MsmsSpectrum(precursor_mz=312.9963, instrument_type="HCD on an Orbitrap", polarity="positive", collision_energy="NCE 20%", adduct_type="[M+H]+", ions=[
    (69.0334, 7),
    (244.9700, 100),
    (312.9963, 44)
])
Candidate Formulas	C13H10Cl2N2OS (-0.2 ppm), C7H11ClF2O7S (+2.6 ppm), C10H11Cl2FN2O2S (-3.9 ppm); 43 CHNOPSFCl formulas within 5 ppm
Formula	C13H10Cl2N2OS
Fragments	244.9700 C9H7Cl2N2S+; 69.0334 C4H5O+
Smiles	O=C(Nc1nc(-c2ccc(Cl)c(Cl)c2)cs1)C1CC1
